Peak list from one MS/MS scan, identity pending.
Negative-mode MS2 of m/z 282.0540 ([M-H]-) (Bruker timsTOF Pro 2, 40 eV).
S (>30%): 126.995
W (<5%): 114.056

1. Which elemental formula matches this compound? C13H14ClNO4
2. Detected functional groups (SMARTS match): carboxylic acid, amide, benzene ring, pyrrolidine, aryl chloride
3. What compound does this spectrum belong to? (2R)-1-[2-(2-chlorophenoxy)acetyl]pyrrolidine-2-carboxylic acid
4. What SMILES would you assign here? O=C(O)C1CCCN1C(=O)COc1ccccc1Cl
